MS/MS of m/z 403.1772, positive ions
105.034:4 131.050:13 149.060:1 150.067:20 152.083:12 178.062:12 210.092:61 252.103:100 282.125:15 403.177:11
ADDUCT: [M+H]+
CANDIDATE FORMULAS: C23H22N4O3 (+1.8 ppm), C14H32FN4O2PS2 (+2.7 ppm), C20H26ClF3N2O (+3.4 ppm), C13H28F2N6O2S2 (+4.0 ppm), C12H28ClFN8O2S (-7.3 ppm); 123 CHNOPSFCl formulas within 10 ppm
FORMULA: C23H22N4O3
FRAGMENTS: 282.125 C16H16N3O2+, 252.103 C16H14NO2+, 210.092 C14H12NO+, 178.062 C8H8N3O2+, 152.083 C7H10N3O+, 150.067 C7H8N3O+, 131.050 C9H7O+, 105.034 C7H5O+
SMILES: O=C(NC(CC(=O)N1CCc2nc[nH]c(=O)c2C1)c1ccccc1)c1ccccc1
INSTRUMENT: Bruker timsTOF Pro 2
COLLISION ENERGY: 20 eV
CCS: 203.0
